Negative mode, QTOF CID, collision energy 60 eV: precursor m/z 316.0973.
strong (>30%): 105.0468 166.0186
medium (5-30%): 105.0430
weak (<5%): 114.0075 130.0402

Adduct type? [M-H]-. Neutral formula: C15H16ClN5O. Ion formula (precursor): C15H15ClN5O-. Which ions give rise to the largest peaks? 166.0186 C7H5ClN3-, 130.0402 C7H4N3-. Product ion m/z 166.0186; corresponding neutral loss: C8H10N2O. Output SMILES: COC1CC(c2ncc[nH]2)N(c2ncc(Cl)c(C)c2C#N)C1. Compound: 5-chloro-2-[(4R)-2-(1H-imidazol-2-yl)-4-methoxypyrrolidin-1-yl]-4-methylpyridine-3-carbonitrile.
